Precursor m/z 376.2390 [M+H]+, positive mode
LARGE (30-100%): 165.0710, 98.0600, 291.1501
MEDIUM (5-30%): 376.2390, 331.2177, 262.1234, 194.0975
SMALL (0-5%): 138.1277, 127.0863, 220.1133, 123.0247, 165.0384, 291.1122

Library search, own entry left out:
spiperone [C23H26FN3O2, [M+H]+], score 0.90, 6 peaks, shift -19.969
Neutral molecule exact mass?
375.2322
Formula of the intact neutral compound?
C21H30FN3O2
Groups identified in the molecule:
amide; ketone; tertiary amine; benzene ring; piperidine; aryl fluoride
Suggested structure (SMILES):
NC(=O)C1(N2CCCCC2)CCN(CCCC(=O)c2ccc(F)cc2)CC1
Identify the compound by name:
Pipamperone
Instrument:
Orbitrap ID-X
Which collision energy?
30% (normalized)
